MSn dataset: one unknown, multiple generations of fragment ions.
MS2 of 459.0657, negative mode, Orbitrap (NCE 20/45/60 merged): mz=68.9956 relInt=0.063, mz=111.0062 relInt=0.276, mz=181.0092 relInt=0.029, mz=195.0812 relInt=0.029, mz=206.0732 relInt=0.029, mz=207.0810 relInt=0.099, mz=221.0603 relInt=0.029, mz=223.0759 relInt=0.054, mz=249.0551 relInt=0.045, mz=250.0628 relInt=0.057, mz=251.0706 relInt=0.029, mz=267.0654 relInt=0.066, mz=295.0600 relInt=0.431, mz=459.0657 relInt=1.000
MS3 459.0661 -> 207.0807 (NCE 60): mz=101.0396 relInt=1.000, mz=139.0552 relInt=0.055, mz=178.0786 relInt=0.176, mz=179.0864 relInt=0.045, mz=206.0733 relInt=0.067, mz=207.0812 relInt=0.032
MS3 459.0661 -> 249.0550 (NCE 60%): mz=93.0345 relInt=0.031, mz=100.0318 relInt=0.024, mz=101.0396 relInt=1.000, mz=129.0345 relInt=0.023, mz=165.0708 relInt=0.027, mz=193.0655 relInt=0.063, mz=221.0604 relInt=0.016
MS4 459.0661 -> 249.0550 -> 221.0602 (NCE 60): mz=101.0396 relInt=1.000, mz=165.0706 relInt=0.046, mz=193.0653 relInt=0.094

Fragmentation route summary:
C21H13F6O5- -(C10H4F2O3)-> C11H9F4O2- -(CO)-> C10H9F4O-
adduct: [M-H]-
formula: C21H14F6O5
class: Hydroxycoumarins
smiles: c1ccc2c(O)c(Cc3ccc(C(=O)OC(C)(C(F)(F)F)C(F)(F)F)cc3)c(=O)oc2c1
name: Tecarfarin
